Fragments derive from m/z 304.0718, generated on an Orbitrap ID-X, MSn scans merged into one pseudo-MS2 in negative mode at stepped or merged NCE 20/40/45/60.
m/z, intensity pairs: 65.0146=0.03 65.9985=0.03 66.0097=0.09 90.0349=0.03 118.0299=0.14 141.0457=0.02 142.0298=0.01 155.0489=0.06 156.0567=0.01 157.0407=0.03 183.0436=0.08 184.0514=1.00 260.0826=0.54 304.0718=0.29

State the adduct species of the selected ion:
[M-H]-
Neutral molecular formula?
C17H11N3O3
Tentative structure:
O=C(O)c1cccc(Nc2ncnc3c2oc2ccccc23)c1
